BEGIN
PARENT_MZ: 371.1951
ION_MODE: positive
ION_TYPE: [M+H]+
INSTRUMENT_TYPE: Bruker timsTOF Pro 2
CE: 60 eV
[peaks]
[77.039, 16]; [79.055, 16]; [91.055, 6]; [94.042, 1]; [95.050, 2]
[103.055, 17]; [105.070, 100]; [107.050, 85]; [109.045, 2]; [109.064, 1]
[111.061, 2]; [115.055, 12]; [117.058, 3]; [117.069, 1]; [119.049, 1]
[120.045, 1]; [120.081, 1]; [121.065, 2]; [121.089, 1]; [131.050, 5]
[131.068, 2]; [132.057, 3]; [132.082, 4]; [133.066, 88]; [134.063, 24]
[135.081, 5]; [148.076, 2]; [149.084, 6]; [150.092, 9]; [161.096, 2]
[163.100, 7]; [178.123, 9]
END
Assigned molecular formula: C19H25F3N2O2. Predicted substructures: urea; benzene ring; trifluoromethyl. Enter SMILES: CCOc1ccc(C2CC2NC(=O)NC2CCC(C(F)(F)F)CC2)cc1.
